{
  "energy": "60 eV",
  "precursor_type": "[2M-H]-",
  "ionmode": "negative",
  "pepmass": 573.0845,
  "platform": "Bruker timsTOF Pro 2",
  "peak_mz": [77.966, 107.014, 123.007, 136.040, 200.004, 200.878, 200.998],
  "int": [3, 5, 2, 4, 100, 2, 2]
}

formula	C11H13NO6S
smiles	CC(CC(=O)O)NS(=O)(=O)c1cccc2c1OCO2
name	3-(1,3-dioxaindane-4-sulfonamido)butanoic acid
